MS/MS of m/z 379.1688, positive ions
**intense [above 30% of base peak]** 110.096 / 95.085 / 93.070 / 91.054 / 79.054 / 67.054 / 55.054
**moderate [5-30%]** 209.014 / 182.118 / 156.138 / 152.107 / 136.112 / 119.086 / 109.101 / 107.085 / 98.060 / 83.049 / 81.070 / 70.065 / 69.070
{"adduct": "[M+H]+", "formula": "C19H26N2O4S", "diagnostic_ions": "70.065 = pyrrolinium (proline/pyrrolidine immonium)", "smiles": "CSc1cc2c(cc1NC(=O)N1CCC(C3CCOCC3)C1)OCCO2", "instrument": "Orbitrap ID-X", "collision_energy": "60% (normalized)"}
